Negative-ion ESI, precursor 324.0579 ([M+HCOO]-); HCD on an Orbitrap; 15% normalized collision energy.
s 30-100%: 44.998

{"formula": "C10H17NO4S2", "smiles": "Cc1cc(S(=O)(=O)N(CCO)CCO)sc1C"}
